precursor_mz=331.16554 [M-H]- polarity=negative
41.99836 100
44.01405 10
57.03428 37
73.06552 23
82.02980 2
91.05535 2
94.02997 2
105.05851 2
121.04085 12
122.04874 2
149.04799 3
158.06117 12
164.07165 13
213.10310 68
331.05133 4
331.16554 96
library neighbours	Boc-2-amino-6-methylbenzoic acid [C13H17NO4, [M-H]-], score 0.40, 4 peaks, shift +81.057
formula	C18H24N2O4
precursor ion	C18H23N2O4-
smiles	CC(C)(C)OC(=O)N1CC2CC1C(C(=O)O)N2Cc1ccccc1
instrument	Orbitrap ID-X, MSn scans merged into one pseudo-MS2
collision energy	merged NCE 20/30/40/60
